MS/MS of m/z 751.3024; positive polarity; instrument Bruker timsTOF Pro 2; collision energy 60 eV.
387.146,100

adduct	[2M+Na]+
formula	C17H24N4O3S
fragments	387.146 C17H24N4NaO3S+
